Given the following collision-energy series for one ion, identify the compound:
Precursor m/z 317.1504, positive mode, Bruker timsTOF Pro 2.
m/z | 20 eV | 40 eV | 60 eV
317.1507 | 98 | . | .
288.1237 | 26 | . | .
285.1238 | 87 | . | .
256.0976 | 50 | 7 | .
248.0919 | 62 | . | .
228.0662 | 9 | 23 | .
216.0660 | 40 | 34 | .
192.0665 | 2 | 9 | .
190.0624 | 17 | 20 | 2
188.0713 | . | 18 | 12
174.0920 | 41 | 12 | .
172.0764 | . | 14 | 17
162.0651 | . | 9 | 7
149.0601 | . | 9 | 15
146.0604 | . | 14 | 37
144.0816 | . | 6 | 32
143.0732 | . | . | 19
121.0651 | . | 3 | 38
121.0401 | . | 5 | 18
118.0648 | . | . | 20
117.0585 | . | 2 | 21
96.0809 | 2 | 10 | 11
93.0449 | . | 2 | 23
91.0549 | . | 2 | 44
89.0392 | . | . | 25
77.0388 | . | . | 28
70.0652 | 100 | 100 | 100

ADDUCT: [M+H]+
FRAGMENTS: 288.1237 C16H18NO4+; 285.1238 C16H17N2O3+; 256.0976 C15H14NO3+; 248.0919 C13H14NO4+; 228.0662 C13H10NO3+; 216.0660 C12H10NO3+; 190.0624 C11H10O3+; 188.0713 C11H10NO2+
FORMULA: C17H20N2O4
SMILES: COC(=O)c1ccc(C)c(NC(=O)C2CC(=O)N(C3CC3)C2)c1
